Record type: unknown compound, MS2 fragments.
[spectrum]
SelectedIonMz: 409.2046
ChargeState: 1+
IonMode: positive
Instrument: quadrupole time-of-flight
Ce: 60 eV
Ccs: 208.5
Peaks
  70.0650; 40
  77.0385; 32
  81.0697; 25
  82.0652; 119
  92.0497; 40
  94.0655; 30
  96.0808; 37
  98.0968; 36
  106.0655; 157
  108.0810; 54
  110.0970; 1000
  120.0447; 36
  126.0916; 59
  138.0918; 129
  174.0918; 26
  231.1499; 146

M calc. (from [M+H]+): 409.2046 - 1.0073 = 408.1973 Da
Q: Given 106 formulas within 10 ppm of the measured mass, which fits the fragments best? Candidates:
C20H26F2N4O3 +0.1 ppm, 100%
C17H31Cl2FN6 +0.5 ppm, 100%
C15H24N10O4 -2.1 ppm, 100%
C23H25FN4O2 +2.9 ppm, 100%
Explained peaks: C23H25FN4O2 ties C15H24N10O4. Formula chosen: C23H25FN4O2 (+2.9 ppm, RDBE 13).
Taking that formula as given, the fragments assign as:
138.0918 C8H12NO+, loss of C15H14FN3O
110.0970 C7H12N+, loss of C16H14FN3O2
108.0810 C7H10N+, loss of C16H16FN3O2
106.0655 C7H8N+, loss of C16H18FN3O2
82.0652 C5H8N+, loss of C18H18FN3O2
Assigned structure Cc1ccc(-c2noc(C(C)N3CCCC(C(=O)Nc4ccccc4)C3)n2)cc1F; molecular formula C23H25FN4O2.
